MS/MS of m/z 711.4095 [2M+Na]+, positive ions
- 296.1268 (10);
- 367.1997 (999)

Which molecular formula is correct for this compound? C20H28N2O3. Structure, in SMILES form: COC1(CC(=O)NC(Cc2ccccc2)C(=O)N2CCCC2)CCC1. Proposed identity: 2-(1-methoxycyclobutyl)-N-[1-oxo-3-phenyl-1-(pyrrolidin-1-yl)propan-2-yl]acetamide. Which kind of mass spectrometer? Bruker timsTOF Pro 2. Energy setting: 40 eV. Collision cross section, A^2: 263.4.
